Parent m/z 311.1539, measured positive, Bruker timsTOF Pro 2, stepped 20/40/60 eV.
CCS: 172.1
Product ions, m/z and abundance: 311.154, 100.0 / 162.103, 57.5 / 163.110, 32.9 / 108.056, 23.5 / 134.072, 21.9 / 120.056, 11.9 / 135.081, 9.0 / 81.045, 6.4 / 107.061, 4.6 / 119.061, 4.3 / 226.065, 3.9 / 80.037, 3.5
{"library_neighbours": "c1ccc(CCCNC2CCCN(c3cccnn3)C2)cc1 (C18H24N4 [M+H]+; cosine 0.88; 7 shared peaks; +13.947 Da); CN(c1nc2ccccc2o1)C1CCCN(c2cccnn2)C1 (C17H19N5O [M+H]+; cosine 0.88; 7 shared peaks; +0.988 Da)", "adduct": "[M+H]+", "neutral_mass": "310.1463", "candidate_formulas": "C14H22N4O2S (+0.9 ppm), C9H17F3N8O (-3.6 ppm), C11H20F6N2O (-4.4 ppm), C16H20F2N2O2 (-8.6 ppm), C10H18N10S (+9.6 ppm); 29 CHNOPSFCl formulas within 10 ppm", "formula": "C14H22N4O2S", "fragments": "162.103 C9H12N3+; 134.072 C7H8N3+; 120.056 C6H6N3+; 108.056 C5H6N3+; 81.045 C4H5N2+", "smiles": "O=S(=O)(NC1CCCC1)C1CCCN(c2cnccn2)C1"}
